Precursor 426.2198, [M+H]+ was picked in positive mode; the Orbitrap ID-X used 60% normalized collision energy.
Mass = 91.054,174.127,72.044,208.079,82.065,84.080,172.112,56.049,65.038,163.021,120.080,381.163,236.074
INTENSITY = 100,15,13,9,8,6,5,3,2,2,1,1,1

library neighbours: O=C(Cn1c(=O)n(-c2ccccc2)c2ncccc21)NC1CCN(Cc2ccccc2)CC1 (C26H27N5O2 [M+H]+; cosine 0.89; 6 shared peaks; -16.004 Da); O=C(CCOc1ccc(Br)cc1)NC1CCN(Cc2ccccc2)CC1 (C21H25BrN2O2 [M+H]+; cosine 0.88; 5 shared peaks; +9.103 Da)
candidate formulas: C15H31N5O9 (+0.8 ppm), C24H31N3O2S (-2.8 ppm), C24H28F5N (-3.9 ppm); 49 CHNOPSFCl formulas within 5 ppm
formula: C24H31N3O2S
fragments: 208.079 C11H14NOS+, 174.127 C12H16N+, 172.112 C12H14N+, 91.054 C7H7+, 84.080 C5H10N+, 82.065 C5H8N+, 72.044 C3H6NO+
groups: amide; tertiary amine; benzene ring; piperidine; thiophene
smiles: CN(C)C(=O)c1cc2c(s1)CCC(C(=O)NC1CCN(Cc3ccccc3)CC1)C2
name: N5-(1-BENZYLPIPERIDIN-4-YL)-N2,N2-DIMETHYL-4,5,6,7-TETRAHYDRO-1-BENZOTHIOPHENE-2,5-DICARBOXAMIDE
